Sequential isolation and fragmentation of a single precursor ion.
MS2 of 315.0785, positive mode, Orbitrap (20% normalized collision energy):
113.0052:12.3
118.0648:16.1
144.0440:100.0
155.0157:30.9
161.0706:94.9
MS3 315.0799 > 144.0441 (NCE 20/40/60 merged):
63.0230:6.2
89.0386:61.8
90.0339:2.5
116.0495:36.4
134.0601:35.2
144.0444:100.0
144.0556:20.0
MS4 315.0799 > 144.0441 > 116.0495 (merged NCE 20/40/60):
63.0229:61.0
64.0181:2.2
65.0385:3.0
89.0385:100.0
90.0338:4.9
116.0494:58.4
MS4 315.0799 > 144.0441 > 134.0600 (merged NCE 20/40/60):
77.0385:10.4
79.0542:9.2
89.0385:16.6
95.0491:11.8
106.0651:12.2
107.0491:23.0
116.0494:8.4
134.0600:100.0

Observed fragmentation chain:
C16H15N2O3S+ -(C7H9NO2S)-> C9H6NO+ -(CO)-> C8H6N+
Question: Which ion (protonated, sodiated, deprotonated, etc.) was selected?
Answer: [M+H]+
Question: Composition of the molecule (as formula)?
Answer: C16H14N2O3S
Question: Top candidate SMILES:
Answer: O=C(O)CC(NC(=O)c1ccc2cc[nH]c2c1)c1cccs1
